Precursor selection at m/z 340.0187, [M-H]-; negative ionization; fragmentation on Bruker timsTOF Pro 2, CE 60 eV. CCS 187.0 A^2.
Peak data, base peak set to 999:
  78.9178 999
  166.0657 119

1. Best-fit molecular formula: C14H16BrNO4
2. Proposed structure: COc1cc(Br)ccc1C(=O)N1CCC(C(=O)O)CC1
3. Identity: 1-(4-bromo-2-methoxybenzoyl)piperidine-4-carboxylic acid
